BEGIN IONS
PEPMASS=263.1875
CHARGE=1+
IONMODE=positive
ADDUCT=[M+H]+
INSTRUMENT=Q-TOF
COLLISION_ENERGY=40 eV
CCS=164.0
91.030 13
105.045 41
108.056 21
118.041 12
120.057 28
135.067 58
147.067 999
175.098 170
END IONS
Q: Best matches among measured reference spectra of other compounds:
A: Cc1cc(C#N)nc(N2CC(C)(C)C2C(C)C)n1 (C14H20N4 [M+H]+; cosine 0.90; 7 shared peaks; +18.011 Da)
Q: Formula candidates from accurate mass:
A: C11H23FN4O2 (-1.1 ppm), C14H22N4O (+3.3 ppm), C7H19FN10 (+9.2 ppm); 8 CHNOPSFCl formulas within 10 ppm
Q: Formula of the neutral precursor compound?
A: C14H22N4O
Q: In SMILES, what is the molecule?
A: Cc1cc(C#N)nc(N(CCCO)CC(C)(C)C)n1
